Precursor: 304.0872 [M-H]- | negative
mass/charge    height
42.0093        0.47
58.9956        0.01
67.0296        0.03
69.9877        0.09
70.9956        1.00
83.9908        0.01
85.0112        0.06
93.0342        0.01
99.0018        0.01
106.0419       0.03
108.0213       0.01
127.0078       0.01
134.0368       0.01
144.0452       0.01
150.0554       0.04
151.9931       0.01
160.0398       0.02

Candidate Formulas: C13H15N5O2S (-0.6 ppm), C12H17ClFN3O3 (+0.8 ppm), C13H21ClNO3P (-0.9 ppm), C21H11N3 (-2.7 ppm), C10H13F2N5O4 (+3.0 ppm); 24 CHNOPSFCl formulas within 5 ppm
Formula: C13H15N5O2S
Rdbe: 9
Name: 4-(4-methoxybenzoyl)-3-(1H-1,2,3,4-tetrazol-5-yl)thiomorpholine
Smiles: COc1ccc(C(=O)N2CCSCC2c2nn[nH]n2)cc1
Instrument: Orbitrap ID-X
Collision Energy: 60% (normalized)
